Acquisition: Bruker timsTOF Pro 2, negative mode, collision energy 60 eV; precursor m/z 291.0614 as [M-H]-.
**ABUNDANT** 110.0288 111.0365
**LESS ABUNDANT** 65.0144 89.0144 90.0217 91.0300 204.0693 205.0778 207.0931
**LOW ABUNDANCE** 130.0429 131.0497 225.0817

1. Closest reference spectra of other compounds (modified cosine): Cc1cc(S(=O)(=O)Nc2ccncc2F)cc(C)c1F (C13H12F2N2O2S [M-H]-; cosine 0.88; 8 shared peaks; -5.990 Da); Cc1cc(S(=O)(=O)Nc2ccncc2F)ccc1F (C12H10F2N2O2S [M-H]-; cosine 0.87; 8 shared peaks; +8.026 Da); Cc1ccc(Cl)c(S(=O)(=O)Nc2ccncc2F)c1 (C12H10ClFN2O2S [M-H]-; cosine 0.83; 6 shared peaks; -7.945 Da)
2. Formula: C14H13FN2O2S
3. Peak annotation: 111.0365 C5H4FN2-, 90.0217 C5H2N2-, 89.0144 C5HN2-
4. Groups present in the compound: sulfonamide, benzene ring, pyridine, aryl fluoride
5. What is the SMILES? O=S(=O)(Nc1ccncc1F)c1ccc2c(c1)CCC2
